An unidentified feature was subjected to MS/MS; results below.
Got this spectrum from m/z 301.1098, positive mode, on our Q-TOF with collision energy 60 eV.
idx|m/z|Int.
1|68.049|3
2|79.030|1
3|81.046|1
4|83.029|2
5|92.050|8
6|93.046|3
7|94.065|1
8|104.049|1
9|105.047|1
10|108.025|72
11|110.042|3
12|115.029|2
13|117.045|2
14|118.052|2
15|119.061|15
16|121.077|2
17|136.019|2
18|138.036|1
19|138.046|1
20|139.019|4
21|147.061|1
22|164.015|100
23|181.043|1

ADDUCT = [M+H]+
NEUTRAL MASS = 300.1023
PRECURSOR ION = C15H14FN4O2+
FORMULA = C15H13FN4O2
RDBE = 11
GROUPS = amide, benzene ring, pyrimidine, aryl fluoride
SMILES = NC(=O)c1ccc(NC(=O)c2ccnc(C3CC3)n2)cc1F
